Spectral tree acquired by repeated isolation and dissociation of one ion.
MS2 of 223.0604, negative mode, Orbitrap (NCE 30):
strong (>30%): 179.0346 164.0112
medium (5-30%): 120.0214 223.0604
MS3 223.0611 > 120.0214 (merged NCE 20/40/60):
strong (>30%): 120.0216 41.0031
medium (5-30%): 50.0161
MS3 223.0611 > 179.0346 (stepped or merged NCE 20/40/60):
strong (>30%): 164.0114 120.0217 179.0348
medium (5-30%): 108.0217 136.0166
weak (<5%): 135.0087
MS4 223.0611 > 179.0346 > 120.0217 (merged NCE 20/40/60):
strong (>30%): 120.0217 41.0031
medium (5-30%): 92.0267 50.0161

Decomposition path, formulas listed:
C11H11O5- -(C4H7O3)-> C7H4O2-
C11H11O5- -(C2H4O)-> C9H7O4- -(C2H3O2)-> C7H4O2-
By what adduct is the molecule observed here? [M-H]-. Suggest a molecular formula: C11H12O5. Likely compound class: Benzopyrans / 2-benzopyrans. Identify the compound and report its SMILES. COc1cc(O)c2c(c1)C(O)C(C)OC2=O.
